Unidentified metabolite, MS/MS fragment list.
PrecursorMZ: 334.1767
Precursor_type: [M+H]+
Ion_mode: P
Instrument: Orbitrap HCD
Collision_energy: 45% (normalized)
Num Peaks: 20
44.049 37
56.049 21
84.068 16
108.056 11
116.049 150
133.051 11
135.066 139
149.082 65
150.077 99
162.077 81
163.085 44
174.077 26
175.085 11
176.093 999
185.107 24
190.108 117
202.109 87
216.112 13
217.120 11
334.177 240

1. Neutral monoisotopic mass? 333.1702
2. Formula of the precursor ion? C18H20N7+
3. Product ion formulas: 202.109 C10H12N5+, 190.108 C9H12N5+, 176.093 C8H10N5+, 163.085 C7H9N5+, 162.077 C7H8N5+, 150.077 C6H8N5+, 135.066 C6H7N4+, 116.049 C8H6N+
4. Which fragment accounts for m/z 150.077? C6H8N5+
5. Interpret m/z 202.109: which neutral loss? C8H8N2
6. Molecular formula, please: C18H19N7
7. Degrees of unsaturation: 13
8. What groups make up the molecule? tertiary amine; nitrile; benzene ring; piperazine; imidazole; pyrimidine
9. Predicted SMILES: N#Cc1ccc(CN2CCN(c3ncnc4ncn(C)c34)CC2)cc1
